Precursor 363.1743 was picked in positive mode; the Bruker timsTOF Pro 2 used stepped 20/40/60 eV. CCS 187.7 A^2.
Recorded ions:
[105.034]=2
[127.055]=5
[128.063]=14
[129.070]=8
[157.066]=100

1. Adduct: [M+H]+
2. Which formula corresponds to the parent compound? C19H26N2O3S
3. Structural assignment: c1ccc(-c2ccc(CN3CCCC(CN(C)S(C)(=O)=O)C3)o2)cc1
